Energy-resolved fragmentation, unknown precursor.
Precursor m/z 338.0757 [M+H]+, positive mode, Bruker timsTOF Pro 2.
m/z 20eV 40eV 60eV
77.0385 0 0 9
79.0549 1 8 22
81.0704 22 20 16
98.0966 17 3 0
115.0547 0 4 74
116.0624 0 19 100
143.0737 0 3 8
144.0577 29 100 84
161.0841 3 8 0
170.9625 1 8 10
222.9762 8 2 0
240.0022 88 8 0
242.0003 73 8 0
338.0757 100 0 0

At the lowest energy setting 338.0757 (C16H21BrNO2+) is the base peak; at the highest, 116.0624 (C9H8+) is.
{"fragments": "240.0022 C10H11BrNO+; 144.0577 C10H8O+; 116.0624 C9H8+; 115.0547 C9H7+; 98.0966 C6H12N+; 81.0704 C6H9+; 79.0549 C6H7+", "formula": "C16H20BrNO2", "smiles": "C1(c2cccc(Br)c2)CC1C(=O)NC1CCC(O)CC1", "name": "2-(3-bromophenyl)-N-(4-hydroxycyclohexyl)cyclopropane-1-carboxamide"}
